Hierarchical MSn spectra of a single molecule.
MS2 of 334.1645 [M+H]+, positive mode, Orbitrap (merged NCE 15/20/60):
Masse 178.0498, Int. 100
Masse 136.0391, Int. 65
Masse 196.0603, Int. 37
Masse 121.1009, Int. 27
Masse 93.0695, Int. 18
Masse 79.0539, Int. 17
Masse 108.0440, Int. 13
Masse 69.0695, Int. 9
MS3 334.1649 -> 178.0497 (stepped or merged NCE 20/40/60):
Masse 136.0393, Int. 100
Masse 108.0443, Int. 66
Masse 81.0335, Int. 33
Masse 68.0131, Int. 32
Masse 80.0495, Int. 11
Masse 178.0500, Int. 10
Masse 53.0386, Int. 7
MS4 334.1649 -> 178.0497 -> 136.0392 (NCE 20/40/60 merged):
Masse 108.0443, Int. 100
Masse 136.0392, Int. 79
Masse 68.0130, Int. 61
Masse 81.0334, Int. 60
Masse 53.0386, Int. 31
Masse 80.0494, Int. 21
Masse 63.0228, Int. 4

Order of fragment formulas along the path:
C18H24NO5+ -(C9H16O2)-> C9H8NO3+ -(C2H2O)-> C7H6NO2+
FORMULA	C18H23NO5
SMILES	CC(=O)Oc1ccc(NC(=O)CCC2CCCCC2)c(C(=O)O)c1
NAME	5-(acetyloxy)-2-[(3-cyclohexylpropanoyl)amino]benzoic acid
